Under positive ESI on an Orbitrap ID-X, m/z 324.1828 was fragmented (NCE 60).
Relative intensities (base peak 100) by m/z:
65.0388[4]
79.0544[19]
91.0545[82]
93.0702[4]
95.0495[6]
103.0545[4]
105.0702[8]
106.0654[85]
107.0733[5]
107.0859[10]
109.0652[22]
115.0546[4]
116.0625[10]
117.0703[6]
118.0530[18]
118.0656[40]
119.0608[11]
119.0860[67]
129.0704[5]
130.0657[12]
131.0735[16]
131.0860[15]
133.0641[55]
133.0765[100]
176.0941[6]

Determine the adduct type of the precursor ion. [M+H]+. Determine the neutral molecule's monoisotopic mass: 323.1746. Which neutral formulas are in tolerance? C16H26N3O2P (-2.3 ppm), C18H21N5O (+2.8 ppm), C14H26FNO6 (+3.4 ppm); 12 CHNOPSFCl formulas within 5 ppm. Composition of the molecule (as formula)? C18H21N5O. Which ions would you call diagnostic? 91.0545 = benzyl/tropylium. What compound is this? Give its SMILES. Cc1ccc(-n2nnnc2NCC(O)c2cc(C)cc(C)c2)cc1.
